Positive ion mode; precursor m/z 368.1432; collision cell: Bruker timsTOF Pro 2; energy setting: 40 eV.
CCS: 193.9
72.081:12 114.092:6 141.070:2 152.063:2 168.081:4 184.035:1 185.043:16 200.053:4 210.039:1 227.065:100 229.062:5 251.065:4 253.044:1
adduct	[M+H]+
candidate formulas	C15H24F2NO5P (-0.3 ppm), C15H24F3N3S2 (-1.2 ppm), C20H21N3O2S (+1.3 ppm), C15H22ClN7S (+3.6 ppm), C17H25N3O2S2 (-7.9 ppm); 86 CHNOPSFCl formulas within 10 ppm
formula	C20H21N3O2S
diagnostic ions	72.081 = valine immonium
groups	amide, benzene ring, thiazole
smiles	CC(=O)NC(C(=O)Nc1nc(-c2ccc3ccccc3c2)cs1)C(C)C
